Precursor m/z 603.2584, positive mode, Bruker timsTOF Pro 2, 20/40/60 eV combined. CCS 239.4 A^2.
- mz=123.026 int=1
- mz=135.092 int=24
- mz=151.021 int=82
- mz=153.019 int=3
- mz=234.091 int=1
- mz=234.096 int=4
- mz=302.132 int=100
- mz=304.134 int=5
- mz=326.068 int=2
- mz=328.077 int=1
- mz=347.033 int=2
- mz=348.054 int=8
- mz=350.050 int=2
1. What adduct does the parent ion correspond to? [2M+H]+
2. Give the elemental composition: C16H19N3OS
3. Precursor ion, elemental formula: C32H39N6O2S2+
4. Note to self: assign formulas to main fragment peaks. 302.132 C16H20N3OS+, 234.096 C13H16NOS+, 151.021 C8H7OS+, 135.092 C8H11N2+
5. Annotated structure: CSc1ccccc1C(=O)N1CCCCC1c1cn[nH]c1
